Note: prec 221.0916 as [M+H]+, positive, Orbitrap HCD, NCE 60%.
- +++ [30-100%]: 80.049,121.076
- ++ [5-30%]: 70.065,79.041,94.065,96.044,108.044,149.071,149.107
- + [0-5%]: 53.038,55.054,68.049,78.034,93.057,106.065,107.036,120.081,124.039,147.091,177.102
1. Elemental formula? C11H12N2O3
2. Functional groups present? carboxylic acid; amide; pyridine; pyrrolidine
3. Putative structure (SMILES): O=C(O)C1CCCN1C(=O)c1ccncc1
4. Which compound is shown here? 1-(pyridine-4-carbonyl)pyrrolidine-2-carboxylic acid
